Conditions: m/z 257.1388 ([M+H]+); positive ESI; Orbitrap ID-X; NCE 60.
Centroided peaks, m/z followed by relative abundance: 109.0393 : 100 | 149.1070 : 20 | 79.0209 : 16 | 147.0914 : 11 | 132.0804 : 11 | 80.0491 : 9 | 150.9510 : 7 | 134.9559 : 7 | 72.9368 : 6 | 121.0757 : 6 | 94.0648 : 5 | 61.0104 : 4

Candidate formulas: C14H24S2 (-1.6 ppm), C7H13FN10 (+2.6 ppm), C11H22F2O2S (+2.6 ppm), C14H16N4O (-3.5 ppm); 8 CHNOPSFCl formulas within 5 ppm. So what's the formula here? C14H16N4O. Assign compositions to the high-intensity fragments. 149.1070 C9H13N2+; 147.0914 C9H11N2+; 132.0804 C9H10N+; 109.0393 C5H5N2O+; 80.0491 C5H6N+. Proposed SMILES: Cc1[nH]ncc1C(=O)N1CCCC1c1cccnc1.
